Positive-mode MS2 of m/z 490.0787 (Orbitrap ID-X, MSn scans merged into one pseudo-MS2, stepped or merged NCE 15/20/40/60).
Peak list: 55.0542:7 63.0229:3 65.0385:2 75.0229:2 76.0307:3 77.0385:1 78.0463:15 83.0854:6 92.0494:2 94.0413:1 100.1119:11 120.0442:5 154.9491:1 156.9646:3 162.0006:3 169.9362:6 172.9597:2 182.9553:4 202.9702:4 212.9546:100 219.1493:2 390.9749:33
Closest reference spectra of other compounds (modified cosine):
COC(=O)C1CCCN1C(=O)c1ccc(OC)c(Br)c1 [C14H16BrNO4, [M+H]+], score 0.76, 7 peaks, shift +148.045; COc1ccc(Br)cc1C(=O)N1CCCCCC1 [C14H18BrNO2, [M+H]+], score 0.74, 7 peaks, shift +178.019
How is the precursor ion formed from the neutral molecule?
[M+H]+
Candidate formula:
C22H24BrN3O3S
Candidate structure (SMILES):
COc1ccc(C(=O)NC(=S)Nc2ccccc2C(=O)NC2CCCCC2)cc1Br
What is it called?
3-bromo-N-[[2-(cyclohexylcarbamoyl)phenyl]carbamothioyl]-4-methoxybenzamide
